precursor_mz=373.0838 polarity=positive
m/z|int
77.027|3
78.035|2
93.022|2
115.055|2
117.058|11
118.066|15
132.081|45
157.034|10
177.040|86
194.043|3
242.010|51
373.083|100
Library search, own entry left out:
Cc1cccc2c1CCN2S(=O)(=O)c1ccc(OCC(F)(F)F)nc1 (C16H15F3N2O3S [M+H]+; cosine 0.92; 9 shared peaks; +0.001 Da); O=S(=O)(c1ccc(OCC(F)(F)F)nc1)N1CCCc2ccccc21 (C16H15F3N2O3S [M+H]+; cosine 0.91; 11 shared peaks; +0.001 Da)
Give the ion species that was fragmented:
[M+H]+
What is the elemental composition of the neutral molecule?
C16H15F3N2O3S
Determine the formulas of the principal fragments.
242.010 C7H7F3NO3S+
Structure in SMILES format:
CC1CN(S(=O)(=O)c2ccc(OCC(F)(F)F)nc2)c2ccccc21
Which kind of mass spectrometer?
Bruker timsTOF Pro 2
Which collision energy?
20/40/60 eV combined
CCS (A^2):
180.3
